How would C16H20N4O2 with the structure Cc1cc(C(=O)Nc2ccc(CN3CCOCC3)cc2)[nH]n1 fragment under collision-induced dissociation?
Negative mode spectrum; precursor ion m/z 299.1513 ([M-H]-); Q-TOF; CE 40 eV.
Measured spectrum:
intense:
215.119,213.091,129.058 [C9H7N-],81.046 [C4H5N2-]
moderate:
299.152 [C16H19N4O2-],159.057 [C9H7N2O-],108.032 [C5H4N2O-],104.051 [C7H6N-]
CCS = 184.1
